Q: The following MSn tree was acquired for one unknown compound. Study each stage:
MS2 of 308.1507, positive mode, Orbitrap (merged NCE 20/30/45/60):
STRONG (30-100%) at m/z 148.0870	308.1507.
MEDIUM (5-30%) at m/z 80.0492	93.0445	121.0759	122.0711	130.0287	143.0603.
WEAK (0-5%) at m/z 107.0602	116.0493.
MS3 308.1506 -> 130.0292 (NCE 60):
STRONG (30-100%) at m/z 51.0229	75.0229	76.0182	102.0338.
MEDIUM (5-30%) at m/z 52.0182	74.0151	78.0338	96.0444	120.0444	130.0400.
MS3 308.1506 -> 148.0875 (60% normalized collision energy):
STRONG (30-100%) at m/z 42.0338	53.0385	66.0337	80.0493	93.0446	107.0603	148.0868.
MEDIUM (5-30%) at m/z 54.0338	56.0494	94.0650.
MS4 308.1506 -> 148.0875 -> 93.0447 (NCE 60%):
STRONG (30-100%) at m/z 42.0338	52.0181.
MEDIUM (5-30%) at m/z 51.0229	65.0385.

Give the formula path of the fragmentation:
C17H18N5O+ -(C9H14N4)-> C8H4NO+
C17H18N5O+ -(C9H8N2O)-> C8H10N3+ -(C3H5N)-> C5H5N2+
adduct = [M+H]+
formula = C17H17N5O
smiles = Cc1ccc(N2CC(N(C)C(=O)c3ccc(C#N)cc3)C2)nn1
